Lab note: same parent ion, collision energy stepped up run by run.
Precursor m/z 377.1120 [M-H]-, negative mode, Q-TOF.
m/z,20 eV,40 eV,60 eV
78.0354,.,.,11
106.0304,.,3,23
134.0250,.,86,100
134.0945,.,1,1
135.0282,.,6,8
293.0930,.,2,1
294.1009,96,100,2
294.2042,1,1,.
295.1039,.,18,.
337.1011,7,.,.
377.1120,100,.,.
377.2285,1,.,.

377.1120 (C19H16F3N2O3-) dominates at low energy and 134.0250 (C7H4NO2-) at high energy.
Fragments	294.1009 C17H14N2O3-, 134.0250 C7H4NO2-, 106.0304 C6H4NO-, 78.0354 C5H4N-
Formula	C19H17F3N2O3
Smiles	O=C(Nc1ccc(OCC(F)(F)F)cc1)c1cccc(N2CCCC2=O)c1
